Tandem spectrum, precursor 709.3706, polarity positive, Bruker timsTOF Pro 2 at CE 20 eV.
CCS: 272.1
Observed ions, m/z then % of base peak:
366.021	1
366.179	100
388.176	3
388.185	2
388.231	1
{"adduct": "[2M+Na]+", "formula": "C19H25N3O3"}
